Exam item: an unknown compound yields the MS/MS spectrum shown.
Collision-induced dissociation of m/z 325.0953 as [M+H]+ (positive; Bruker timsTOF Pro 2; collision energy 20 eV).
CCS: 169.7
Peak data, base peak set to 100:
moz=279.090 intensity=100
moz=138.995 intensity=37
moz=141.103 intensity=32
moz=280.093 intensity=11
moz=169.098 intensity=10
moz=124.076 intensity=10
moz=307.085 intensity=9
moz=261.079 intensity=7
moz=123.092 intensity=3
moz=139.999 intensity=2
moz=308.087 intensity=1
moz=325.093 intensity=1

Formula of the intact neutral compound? C15H17ClN2O4
What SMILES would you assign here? CNC(=O)C1CCC(C(=O)O)N(C(=O)c2ccc(Cl)cc2)C1
